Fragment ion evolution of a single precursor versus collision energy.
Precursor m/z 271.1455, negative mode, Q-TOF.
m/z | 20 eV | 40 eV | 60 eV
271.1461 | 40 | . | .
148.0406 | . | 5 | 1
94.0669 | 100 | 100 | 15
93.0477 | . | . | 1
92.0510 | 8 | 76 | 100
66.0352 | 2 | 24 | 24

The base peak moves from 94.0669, C6H8N-, at the lowest energy to 92.0510, C6H6N-, at the highest.
ADDUCT	[M-H]-
FORMULA	C16H20N2O2
SMILES	CCOc1cc(NC(=O)C2(C#N)CCCC2)ccc1C
